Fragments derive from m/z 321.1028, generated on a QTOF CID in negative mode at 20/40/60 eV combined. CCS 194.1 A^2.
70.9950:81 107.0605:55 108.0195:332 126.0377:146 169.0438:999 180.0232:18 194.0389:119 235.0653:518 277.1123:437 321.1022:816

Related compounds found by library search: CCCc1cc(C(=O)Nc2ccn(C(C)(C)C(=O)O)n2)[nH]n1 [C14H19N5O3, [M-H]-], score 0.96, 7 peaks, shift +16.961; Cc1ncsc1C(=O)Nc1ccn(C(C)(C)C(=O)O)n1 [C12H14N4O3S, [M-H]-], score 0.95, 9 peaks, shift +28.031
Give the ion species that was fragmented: [M-H]-
Molecular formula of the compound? C14H18N4O3S
Molecule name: 2-[3-(2-ethyl-4-methyl-1,3-thiazole-5-amido)-1H-pyrazol-1-yl]-2-methylpropanoic acid
What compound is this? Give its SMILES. CCc1nc(C)c(C(=O)Nc2ccn(C(C)(C)C(=O)O)n2)s1
